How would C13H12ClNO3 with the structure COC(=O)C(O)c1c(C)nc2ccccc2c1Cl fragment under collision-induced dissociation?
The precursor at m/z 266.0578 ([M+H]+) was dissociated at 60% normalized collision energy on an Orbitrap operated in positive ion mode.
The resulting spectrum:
206.037: 1.00 [C11H9ClNO+]; 143.073: 0.95 [C10H9N+]; 178.042: 0.48 [C10H9ClN+]; 172.076: 0.33 [C11H10NO+]; 188.026: 0.15 [C11H7ClN+]; 198.055: 0.13 [C12H8NO2+]; 159.068: 0.09; 202.086: 0.09 [C12H12NO2+]; 171.068: 0.08 [C11H9NO+]; 177.034: 0.08; 142.065: 0.07 [C10H8N+]; 186.055: 0.05 [C11H8NO2+]; 170.060: 0.05 [C11H8NO+]; 192.021: 0.04 [C10H7ClNO+]; 207.044: 0.03 [C11H10ClNO+]; 115.054: 0.03; 173.083: 0.03 [C11H11NO+]; 144.080: 0.02 [C10H10N+]; 188.070: 0.02 [C11H10NO2+]
